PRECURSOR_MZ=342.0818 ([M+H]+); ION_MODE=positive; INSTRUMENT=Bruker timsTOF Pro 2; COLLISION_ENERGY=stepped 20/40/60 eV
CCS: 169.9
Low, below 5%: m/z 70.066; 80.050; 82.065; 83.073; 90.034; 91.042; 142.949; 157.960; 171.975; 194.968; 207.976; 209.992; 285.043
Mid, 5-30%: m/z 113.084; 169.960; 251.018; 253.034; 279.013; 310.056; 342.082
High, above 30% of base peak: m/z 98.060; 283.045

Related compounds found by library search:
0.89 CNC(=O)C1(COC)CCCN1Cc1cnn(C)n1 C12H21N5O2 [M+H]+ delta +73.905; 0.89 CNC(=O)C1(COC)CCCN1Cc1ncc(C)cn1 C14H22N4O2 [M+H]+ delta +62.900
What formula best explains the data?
C14H20BrN3O2
Peak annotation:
283.045 C12H16BrN2O+, 113.084 C6H11NO+, 98.060 C5H8NO+
Q: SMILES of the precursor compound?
CNC(=O)C1(COC)CCCN1Cc1ccc(Br)cn1
